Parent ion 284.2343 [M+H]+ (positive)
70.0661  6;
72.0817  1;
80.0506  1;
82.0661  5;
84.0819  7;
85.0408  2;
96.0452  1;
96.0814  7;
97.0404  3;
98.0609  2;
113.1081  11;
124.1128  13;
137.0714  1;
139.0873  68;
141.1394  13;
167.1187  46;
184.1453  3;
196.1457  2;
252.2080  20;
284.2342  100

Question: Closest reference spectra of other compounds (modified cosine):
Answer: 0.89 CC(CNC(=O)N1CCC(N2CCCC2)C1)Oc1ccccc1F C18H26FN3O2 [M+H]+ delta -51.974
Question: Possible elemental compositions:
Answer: C15H29N3O2 (+3.7 ppm), C10H27F2N7 (-9.1 ppm), C8H26FN9O (+9.1 ppm)
Question: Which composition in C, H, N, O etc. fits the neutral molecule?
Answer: C15H29N3O2
Question: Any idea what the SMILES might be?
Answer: COC(CNC(=O)N1CCC(N2CCCC2)C1)C(C)C
Question: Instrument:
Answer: Bruker timsTOF Pro 2
Question: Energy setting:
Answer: stepped 20/40/60 eV
Question: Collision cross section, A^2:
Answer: 169.9
